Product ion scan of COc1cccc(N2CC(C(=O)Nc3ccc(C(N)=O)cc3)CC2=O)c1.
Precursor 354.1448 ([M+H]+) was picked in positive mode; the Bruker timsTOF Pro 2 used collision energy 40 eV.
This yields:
intense, over 30%: 136.076. moderate, 5 to 30%: 174.056	120.045	108.057. faint, up to 5%: 202.051	191.082	190.086	121.052	121.029	93.058.
